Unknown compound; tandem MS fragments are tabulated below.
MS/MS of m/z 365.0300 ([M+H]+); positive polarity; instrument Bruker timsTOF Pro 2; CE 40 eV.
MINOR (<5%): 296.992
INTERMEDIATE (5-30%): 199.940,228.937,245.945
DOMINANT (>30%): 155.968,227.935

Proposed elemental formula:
C15H13ClN4OS2
Molecular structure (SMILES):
O=C(c1csc(-c2ccc(Cl)s2)n1)N1CCC(n2cccn2)C1
